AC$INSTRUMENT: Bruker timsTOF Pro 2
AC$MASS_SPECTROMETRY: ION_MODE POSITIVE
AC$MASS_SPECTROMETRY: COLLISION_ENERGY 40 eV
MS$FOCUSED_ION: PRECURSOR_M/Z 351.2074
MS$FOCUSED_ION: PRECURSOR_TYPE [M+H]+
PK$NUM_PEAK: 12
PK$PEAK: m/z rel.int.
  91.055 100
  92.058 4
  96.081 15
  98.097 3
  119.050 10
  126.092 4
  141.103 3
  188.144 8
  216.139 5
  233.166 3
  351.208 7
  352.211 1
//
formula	C22H26N2O2
groups	amide; tertiary amine; benzene ring; piperidine
smiles	N1(Cc2ccccc2)CCC(C)(C(=O)NC2COc3ccccc32)CC1
name	1-benzyl-N-(2,3-dihydro-1-benzofuran-3-yl)-4-methylpiperidine-4-carboxamide
